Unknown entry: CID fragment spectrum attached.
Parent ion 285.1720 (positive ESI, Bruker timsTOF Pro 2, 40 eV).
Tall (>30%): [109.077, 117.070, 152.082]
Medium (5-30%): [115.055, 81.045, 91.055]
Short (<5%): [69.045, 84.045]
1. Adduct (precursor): [M+H]+
2. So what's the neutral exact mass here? 284.1637
3. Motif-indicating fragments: 91.055 = benzyl/tropylium
4. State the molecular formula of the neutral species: C16H20N4O
5. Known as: 2-phenyl-N-[3-(1H-pyrazol-1-yl)propyl]azetidine-1-carboxamide
6. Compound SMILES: n1(CCCNC(=O)N2CCC2c2ccccc2)cccn1
